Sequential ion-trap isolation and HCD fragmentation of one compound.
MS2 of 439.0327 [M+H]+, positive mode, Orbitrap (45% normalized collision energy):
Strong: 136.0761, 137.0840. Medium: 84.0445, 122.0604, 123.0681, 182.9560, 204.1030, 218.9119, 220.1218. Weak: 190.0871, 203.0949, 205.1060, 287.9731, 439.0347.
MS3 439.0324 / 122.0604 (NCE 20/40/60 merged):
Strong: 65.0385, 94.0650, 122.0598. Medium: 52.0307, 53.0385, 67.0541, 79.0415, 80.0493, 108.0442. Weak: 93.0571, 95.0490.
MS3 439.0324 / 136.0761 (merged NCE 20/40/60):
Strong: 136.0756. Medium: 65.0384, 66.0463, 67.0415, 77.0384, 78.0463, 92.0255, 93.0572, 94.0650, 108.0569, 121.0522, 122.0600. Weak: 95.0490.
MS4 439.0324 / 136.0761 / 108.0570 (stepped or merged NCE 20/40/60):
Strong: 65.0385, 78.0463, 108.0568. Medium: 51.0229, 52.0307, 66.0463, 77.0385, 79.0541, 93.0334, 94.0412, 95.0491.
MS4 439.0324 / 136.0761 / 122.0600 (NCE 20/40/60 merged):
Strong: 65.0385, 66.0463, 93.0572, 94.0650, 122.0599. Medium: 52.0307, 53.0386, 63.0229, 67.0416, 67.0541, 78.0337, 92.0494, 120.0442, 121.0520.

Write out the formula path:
C18H20BrN2O4S+, minus C11H12BrNO3S gives C7H8NO+
C18H20BrN2O4S+, minus C10H10BrNO3S gives C8H10NO+, minus CH2N gives C7H8O+
C18H20BrN2O4S+, minus C10H10BrNO3S gives C8H10NO+, minus CH2 gives C7H8NO+
Question: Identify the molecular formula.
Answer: C18H19BrN2O4S
Question: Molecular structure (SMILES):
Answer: COc1ccc(N2CC(CNS(=O)(=O)c3ccc(Br)cc3)CC2=O)cc1
